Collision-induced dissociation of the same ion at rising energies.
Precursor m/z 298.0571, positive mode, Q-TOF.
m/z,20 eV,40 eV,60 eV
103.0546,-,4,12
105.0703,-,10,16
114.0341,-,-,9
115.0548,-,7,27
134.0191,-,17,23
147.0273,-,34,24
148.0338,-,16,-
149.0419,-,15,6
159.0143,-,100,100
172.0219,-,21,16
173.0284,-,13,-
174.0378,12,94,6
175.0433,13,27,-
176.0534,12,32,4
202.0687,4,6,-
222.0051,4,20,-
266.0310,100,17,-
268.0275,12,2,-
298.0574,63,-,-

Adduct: [M+H]+
Fragments: 266.0310 C12H12NO2S2+; 222.0051 C10H8NOS2+; 176.0534 C10H10NS+; 174.0378 C10H8NS+; 172.0219 C10H6NS+
Formula: C13H15NO3S2
Smiles: COCCS(=O)(=O)c1nc(-c2ccc(C)cc2)cs1
